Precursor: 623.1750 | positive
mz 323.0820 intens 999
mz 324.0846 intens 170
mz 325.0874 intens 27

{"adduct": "[2M+Na]+", "neutral_mass": "300.0922", "formula": "C13H14F2N2O4", "instrument": "Bruker timsTOF Pro 2", "collision_energy": "20 eV", "ccs": "218.2"}
